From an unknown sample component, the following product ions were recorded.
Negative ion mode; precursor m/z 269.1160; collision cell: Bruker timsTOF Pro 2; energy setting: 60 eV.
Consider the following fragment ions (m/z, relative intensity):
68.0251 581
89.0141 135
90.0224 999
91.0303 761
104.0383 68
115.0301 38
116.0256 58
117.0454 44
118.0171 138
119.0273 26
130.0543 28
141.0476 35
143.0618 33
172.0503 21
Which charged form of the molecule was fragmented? [M-H]-. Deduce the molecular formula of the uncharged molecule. C13H14N6O. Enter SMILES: N#Cc1c[nH]c(C(=O)N2CCCC2Cn2ccnn2)c1.
